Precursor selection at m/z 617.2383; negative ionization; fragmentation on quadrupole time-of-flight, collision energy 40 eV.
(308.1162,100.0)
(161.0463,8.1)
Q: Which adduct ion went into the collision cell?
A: [2M-H]-
Q: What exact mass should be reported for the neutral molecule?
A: 309.1226
Q: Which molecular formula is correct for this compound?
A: C16H15N5O2
Q: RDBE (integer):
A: 12
Q: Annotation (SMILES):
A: CC(=O)Nc1ccc(CNC(=O)c2ccc3[nH]nnc3c2)cc1
